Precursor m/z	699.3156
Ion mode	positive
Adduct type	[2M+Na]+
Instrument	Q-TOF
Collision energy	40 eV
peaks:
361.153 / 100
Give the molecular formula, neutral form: C20H22N2O3
Product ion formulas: 361.153 C20H22N2NaO3+
